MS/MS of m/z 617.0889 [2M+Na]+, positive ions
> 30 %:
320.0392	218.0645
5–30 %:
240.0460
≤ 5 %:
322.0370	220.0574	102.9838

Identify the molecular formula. C13H15NO3S2
Interpreted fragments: 320.0392 C13H15NNaO3S2+; 240.0460 C12H11NNaOS+
Top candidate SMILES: CC(C)(c1nc(-c2ccc(O)cc2)cs1)S(C)(=O)=O
MS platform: Bruker timsTOF Pro 2
Which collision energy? stepped 20/40/60 eV
Collision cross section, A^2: 220.6
